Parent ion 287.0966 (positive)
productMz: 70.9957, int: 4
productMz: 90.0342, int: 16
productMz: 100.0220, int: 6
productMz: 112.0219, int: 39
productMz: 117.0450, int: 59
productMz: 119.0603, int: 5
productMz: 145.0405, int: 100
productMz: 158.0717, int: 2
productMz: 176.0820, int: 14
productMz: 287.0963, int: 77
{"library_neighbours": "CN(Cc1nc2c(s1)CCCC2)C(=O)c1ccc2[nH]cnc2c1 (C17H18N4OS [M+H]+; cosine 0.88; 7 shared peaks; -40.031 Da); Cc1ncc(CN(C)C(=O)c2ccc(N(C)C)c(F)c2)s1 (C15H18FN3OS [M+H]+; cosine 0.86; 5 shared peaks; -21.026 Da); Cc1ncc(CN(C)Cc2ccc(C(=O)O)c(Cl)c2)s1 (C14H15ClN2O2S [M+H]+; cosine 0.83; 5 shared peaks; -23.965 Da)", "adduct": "[M+H]+", "candidate_formulas": "C14H14N4OS (+1.7 ppm), C11H15FN4O2S (-2.3 ppm), C13H18O5S (+6.4 ppm), C10H14N4O6 (-7.0 ppm), C15H15N2O2P (+7.7 ppm); 38 CHNOPSFCl formulas within 10 ppm", "formula": "C14H14N4OS", "smiles": "CN(Cc1cnc(C)s1)C(=O)c1ccc2[nH]cnc2c1", "instrument": "Bruker timsTOF Pro 2", "collision_energy": "stepped 20/40/60 eV", "ccs": "172.1"}
